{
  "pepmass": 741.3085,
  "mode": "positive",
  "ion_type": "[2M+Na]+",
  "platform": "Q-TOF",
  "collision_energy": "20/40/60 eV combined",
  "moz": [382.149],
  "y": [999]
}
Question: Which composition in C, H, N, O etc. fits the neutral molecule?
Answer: C17H21N5O4
